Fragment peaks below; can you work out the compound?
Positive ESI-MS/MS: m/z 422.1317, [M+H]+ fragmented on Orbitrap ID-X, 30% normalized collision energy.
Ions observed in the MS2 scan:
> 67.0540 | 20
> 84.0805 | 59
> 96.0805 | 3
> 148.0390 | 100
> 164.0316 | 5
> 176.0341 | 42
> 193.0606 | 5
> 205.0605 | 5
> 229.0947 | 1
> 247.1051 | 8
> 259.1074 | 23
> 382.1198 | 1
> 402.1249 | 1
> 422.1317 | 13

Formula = C20H18F3N3O4
Smiles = FC(F)(F)c1cccc(OCC2CCN(C(=O)Cn3c(=O)oc4ccccc43)C2)n1
